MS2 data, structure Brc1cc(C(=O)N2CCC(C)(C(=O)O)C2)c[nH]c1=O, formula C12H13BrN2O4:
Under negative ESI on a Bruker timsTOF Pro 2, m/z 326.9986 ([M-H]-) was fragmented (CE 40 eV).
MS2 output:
m/z	RA	label
78.918	100	Br-
121.017	3	C6H3NO2-
128.072	20	C6H10NO2-
135.020	5	C6H3N2O2-
148.028	14	C7H4N2O2-
171.941	56	C5H3BrNO-
176.073	3
203.082	3	C11H11N2O2-
283.006	3
